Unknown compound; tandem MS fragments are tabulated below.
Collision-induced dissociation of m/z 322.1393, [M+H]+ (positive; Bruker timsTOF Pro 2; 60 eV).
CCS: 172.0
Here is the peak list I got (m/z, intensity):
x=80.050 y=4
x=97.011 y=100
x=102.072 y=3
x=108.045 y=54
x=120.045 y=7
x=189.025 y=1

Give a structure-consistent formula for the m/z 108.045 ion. C6H6NO+. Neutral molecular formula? C16H20FN3OS. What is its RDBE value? 8. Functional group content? amide; tertiary amine; pyrrolidine; thiophene. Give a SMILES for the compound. c1csc(CN2CC(F)CC2CNC(=O)c2cc[nH]c2C)c1.
